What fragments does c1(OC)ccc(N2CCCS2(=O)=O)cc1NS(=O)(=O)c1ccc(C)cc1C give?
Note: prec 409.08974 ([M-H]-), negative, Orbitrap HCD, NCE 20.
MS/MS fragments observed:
m/z 169.03238 | 2 C8H9O2S-; 317.09543 | 13 C16H17N2O3S-; 409.08896 | 100 C18H21N2O5S2-.
